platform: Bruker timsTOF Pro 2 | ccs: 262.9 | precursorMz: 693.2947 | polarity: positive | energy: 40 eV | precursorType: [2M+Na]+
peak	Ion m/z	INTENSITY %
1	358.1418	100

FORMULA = C21H21NO3
FRAGMENTS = 358.1418 C21H21NNaO3+
